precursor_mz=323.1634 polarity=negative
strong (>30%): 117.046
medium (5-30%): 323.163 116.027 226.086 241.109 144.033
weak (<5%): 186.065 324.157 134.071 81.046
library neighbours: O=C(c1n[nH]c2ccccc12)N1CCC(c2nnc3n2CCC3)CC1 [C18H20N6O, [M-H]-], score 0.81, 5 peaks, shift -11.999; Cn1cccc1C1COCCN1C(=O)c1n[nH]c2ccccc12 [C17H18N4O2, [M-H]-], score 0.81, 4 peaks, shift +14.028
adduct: [M-H]-
formula: C17H20N6O
precursor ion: C17H19N6O-
smiles: CN1CCN(C(=O)c2n[nH]c3ccccc23)CC1c1nccn1C
instrument: Bruker timsTOF Pro 2
collision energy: 40 eV
ccs: 178.1
